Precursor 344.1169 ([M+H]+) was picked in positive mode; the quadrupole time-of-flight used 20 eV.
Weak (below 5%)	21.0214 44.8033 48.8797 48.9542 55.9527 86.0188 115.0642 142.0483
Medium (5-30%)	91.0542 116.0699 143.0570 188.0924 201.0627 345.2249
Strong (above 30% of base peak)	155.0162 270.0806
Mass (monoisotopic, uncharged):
343.1090
Formula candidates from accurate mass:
C15H21NO6S (+1.9 ppm), C16H23ClNO3P (-2.3 ppm), C11H23ClN3O5P (+9.4 ppm); 68 CHNOPSFCl formulas within 10 ppm
Formula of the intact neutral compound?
C15H21NO6S
Which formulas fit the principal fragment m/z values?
270.0806 C12H16NO4S+; 188.0924 C8H14NO4+; 155.0162 C7H7O2S+; 143.0570 C6H9NO3+; 142.0483 C6H8NO3+; 116.0699 C5H10NO2+; 115.0642 C5H9NO2+; 91.0542 C7H7+
Anyone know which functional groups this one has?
ester; sulfonamide; benzene ring
Top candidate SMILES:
CCOC(=O)C(C(=O)OCC)N(C)S(=O)(=O)c1ccc(C)cc1
